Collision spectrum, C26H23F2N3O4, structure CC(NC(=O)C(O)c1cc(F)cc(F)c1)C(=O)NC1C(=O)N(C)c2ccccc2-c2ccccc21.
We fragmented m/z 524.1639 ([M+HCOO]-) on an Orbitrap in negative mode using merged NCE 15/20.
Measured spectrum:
127.0511:0.03 "C5H7N2O2-"
237.1029:0.02 "C15H13N2O-"
240.0471:0.11
271.0891:0.08
478.1565:1.00 "C26H22F2N3O4-"
